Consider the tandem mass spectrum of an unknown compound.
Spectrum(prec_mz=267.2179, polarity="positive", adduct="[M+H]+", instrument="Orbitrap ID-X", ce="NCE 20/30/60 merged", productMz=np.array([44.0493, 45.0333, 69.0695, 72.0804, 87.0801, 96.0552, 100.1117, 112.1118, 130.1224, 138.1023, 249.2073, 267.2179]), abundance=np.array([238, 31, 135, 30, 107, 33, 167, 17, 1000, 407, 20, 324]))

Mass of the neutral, [M+H]+ basis: 267.2179 - 1.0073 = 266.2106 Da
The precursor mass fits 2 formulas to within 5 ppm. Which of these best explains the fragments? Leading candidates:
C14H26N4O -0.1 ppm, 100%
C11H27FN4O2 -4.4 ppm, 73%
The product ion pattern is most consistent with C14H26N4O (mass error -0.1 ppm, RDBE 4).
Peak-by-peak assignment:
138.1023 C7H12N3+, loss of C7H15NO
130.1224 C7H16NO+, loss of C7H11N3
100.1117 C6H14N+, loss of C8H13N3O
96.0552 C4H6N3+, loss of C10H21NO
87.0801 C5H11O+, loss of C9H16N4
69.0695 C5H9+, loss of C9H18N4O
45.0333 C2H5O+, loss of C12H22N4
44.0493 C2H6N+, loss of C12H21N3O
Substructure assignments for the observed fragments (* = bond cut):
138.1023 *c1nnc2n1CCCCC2
130.1224 *CN(C)C(C)C(C)(C)O
100.1117 *N(C)C(C)C(*)(C)C
87.0801 *C(C)C(C)(C)O
Conclusion: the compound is CC(N(C)Cc1nnc2n1CCCCC2)C(C)(C)O, formula C14H26N4O.
